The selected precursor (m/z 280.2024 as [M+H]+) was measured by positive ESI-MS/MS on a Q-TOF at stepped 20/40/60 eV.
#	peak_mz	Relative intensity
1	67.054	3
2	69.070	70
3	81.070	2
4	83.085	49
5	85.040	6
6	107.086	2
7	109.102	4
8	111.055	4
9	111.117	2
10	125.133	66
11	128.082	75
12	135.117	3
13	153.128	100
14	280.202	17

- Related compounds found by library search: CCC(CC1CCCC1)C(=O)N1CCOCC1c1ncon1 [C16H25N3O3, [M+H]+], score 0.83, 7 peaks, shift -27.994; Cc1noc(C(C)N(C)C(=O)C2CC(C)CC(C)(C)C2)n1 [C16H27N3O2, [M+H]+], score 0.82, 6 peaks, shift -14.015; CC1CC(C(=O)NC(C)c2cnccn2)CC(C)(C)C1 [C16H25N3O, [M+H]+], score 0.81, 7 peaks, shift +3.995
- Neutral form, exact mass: 279.1947
- Which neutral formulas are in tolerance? C15H25N3O2 (+1.6 ppm), C12H26FN3O3 (-2.5 ppm), C10H26ClN7 (+4.7 ppm); 7 CHNOPSFCl formulas within 10 ppm
- Which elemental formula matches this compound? C15H25N3O2
- Which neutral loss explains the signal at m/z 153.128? C5H9N3O
- Index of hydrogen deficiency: 5
- List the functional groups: amide
- Output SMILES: Cc1noc(C(C)NC(=O)CC2CCC(C)(C)CC2)n1
